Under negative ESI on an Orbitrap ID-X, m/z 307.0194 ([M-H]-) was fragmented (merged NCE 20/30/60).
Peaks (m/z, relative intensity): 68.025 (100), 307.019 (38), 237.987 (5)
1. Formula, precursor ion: C12H12BrN4O-
2. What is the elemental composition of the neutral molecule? C12H13BrN4O
3. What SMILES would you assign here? n1cnn(C(C)CC(=O)Nc2ccc(Br)cc2)c1
4. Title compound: N-(4-bromophenyl)-3-(1H-1,2,4-triazol-1-yl)butanamide
